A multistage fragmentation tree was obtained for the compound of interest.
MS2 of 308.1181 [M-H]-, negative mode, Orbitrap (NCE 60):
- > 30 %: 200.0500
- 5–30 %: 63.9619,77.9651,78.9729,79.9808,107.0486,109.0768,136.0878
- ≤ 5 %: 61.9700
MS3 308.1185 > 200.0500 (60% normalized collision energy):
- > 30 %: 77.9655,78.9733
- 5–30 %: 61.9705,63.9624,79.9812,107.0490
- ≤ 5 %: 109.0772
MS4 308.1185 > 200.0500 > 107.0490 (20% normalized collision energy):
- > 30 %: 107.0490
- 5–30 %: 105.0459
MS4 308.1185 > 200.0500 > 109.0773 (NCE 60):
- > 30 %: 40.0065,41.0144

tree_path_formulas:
C13H18N5O2S- -(C6H8N2)-> C7H10N3O2S- -(C2H5O2S)-> C5H5N3-
C13H18N5O2S- -(C6H8N2)-> C7H10N3O2S- -(CHNO2S)-> C6H9N2-
Provide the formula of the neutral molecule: C13H19N5O2S
SMILES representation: CCc1cc(CNS(=O)(=O)c2cn3c(n2)CCCC3)[nH]n1
